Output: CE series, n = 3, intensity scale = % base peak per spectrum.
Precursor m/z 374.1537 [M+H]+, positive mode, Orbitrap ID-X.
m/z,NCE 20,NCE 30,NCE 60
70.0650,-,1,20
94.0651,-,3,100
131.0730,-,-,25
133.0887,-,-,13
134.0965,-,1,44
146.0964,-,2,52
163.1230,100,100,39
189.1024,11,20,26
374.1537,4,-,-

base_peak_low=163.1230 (C10H15N2+); base_peak_high=94.0651 (C6H8N+)
fragments	189.1024 C11H13N2O+, 163.1230 C10H15N2+, 146.0964 C10H12N+, 134.0965 C9H12N+, 133.0887 C9H11N+, 131.0730 C9H9N+, 94.0651 C6H8N+, 70.0650 C4H8N+
formula	C19H23N3O3S
smiles	Cc1cccc(C2CCCN2C(=O)NCc2ccc(S(C)(=O)=O)cc2)n1
